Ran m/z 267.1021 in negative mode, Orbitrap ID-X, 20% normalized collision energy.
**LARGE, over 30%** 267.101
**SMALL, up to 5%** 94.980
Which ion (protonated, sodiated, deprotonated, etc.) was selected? [M-H]-. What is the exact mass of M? 268.1093. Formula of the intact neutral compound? C9H20N2O5S. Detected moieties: alcohol; tertiary amine; sulfonic acid; piperazine. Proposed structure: O=S(=O)(O)CC(O)CN1CCN(CCO)CC1. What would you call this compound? HEPPSO.
